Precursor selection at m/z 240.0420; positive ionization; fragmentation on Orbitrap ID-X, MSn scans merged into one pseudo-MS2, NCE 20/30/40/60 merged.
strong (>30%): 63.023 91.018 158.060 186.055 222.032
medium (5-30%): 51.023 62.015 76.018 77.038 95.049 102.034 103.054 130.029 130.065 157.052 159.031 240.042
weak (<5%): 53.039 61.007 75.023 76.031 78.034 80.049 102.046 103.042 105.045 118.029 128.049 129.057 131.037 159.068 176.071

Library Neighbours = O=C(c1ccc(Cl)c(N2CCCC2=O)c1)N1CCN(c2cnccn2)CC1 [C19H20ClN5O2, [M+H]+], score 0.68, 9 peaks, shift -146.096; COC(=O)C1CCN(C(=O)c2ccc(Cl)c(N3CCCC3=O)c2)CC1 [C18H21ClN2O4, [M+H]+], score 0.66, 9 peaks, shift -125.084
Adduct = [M+H]+
Formula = C11H10ClNO3
Precursor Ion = C11H11ClNO3+
Fragments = 186.055 C11H8NO2+, 158.060 C10H8NO+, 91.018 C6H3O+
Smiles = O=C(O)c1ccc(Cl)c(N2CCCC2=O)c1
Name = 4-chloro-3-(2-oxopyrrolidin-1-yl)benzoic Acid
